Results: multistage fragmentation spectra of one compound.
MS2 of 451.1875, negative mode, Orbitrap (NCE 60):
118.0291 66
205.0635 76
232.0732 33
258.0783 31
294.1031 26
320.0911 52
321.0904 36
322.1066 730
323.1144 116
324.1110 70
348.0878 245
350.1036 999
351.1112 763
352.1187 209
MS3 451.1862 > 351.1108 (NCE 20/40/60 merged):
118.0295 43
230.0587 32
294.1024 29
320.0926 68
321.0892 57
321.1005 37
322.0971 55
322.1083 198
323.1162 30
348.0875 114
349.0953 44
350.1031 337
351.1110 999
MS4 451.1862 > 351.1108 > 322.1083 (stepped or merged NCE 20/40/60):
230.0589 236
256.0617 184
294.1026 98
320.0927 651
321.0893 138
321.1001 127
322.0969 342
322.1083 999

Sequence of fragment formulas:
C26H23N6O2- -(C5H10NO)-> C21H13N5O- -(CHO)-> C20H12N5-
Q: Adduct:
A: [M-H]-
Q: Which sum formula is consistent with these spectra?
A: C26H24N6O2
Q: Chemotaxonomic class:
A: Diazanaphthalenes / Benzodiazines
Q: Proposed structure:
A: CC(C)NC(=O)COc1cccc(-c2nc(Nc3ccc4[nH]ncc4c3)c3ccccc3n2)c1
